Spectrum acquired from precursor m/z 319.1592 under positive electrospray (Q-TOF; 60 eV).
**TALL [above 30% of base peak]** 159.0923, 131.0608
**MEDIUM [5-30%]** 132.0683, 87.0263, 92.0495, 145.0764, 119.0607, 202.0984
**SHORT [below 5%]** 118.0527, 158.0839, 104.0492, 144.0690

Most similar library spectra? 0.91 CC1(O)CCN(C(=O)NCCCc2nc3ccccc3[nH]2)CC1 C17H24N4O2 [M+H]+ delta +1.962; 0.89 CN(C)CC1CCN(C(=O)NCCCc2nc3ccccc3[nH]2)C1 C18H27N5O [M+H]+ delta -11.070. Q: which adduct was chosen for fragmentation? [M+H]+. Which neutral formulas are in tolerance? C11H25F2N2O4P (-0.2 ppm), C16H22N4OS (+1.5 ppm), C15H24ClFN2O2 (+2.8 ppm), C18H20F2N2O (-7.7 ppm), C10H22ClF3N6 (-8.6 ppm); 33 CHNOPSFCl formulas within 10 ppm. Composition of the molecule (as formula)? C16H22N4OS. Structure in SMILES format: CN(C(=O)NCCCc1nc2ccccc2[nH]1)C1CCSC1.
